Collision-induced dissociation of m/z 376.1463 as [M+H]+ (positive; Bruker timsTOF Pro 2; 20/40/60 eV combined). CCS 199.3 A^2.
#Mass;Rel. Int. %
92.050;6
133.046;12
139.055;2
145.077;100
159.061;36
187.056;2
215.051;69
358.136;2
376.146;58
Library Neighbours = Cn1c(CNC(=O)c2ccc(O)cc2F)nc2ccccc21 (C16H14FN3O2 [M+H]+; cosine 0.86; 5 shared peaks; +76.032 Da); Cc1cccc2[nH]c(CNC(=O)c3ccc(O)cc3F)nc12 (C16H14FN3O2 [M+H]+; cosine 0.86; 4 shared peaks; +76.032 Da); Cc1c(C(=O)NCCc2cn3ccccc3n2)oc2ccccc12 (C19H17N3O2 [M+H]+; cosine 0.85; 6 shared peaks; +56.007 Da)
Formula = C22H18FN3O2
Precursor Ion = C22H19FN3O2+
Fragments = 215.051 C13H8FO2+, 159.061 C11H8F+
Groups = amide, benzene ring, imidazole, aryl fluoride
Smiles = O=C(NCCc1nc2ccccc2[nH]1)c1ccc(Oc2ccc(F)cc2)cc1
